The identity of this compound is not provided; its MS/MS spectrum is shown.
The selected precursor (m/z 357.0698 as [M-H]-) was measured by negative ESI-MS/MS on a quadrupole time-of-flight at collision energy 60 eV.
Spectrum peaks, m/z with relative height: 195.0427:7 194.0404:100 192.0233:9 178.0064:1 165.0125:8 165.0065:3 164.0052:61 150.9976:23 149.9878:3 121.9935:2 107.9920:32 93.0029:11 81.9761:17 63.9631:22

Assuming [M-H]-, what neutral mass results? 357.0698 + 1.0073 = 358.0771 Da.
Formula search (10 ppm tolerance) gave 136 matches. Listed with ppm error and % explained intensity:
C11H12F2N8O2S -0.3 ppm, 100%
C13H18N4O4S2 +0.4 ppm, 100%
C12H16FN6O2PS -1.8 ppm, 100%
Parsimony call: C13H18N4O4S2 (+0.4 ppm, RDBE 7) beats C11H12F2N8O2S, which covers the fragments equally but needs more heteroatom kinds.
Annotated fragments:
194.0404 C8H8N3OS-, loss of C5H9NO3S
192.0233 C8H6N3OS-, loss of C5H11NO3S
165.0125 C7H5N2OS-, loss of C6H12N2O3S
164.0052 C7H4N2OS-, loss of C6H13N2O3S
150.9976 C6H3N2OS-, loss of C7H14N2O3S
93.0029 C2H5O2S-, loss of C11H12N4O2S
63.9631 O2S-, loss of C13H17N4O2S
Identified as CCS(=O)(=O)N(C)CC(=O)N(C)Cc1nc2ccsc2c(=O)[nH]1 (molecular formula C13H18N4O4S2).
